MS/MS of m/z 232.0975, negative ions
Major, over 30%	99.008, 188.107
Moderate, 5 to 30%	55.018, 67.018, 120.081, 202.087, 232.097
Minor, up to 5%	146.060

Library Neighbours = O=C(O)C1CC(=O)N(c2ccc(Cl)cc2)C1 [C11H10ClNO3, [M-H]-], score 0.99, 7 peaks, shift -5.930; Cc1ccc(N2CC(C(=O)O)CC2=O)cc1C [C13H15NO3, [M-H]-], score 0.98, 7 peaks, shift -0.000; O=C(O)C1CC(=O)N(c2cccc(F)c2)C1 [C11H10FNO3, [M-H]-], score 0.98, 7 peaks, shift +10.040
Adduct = [M-H]-
Formula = C13H15NO3
Precursor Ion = C13H14NO3-
Neutral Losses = CO2 (carbon dioxide) to 188.107
Rdbe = 7
Groups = carboxylic acid; lactam; benzene ring
Smiles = CCc1ccccc1N1CC(C(=O)O)CC1=O
Instrument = Orbitrap ID-X
Collision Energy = NCE 30%
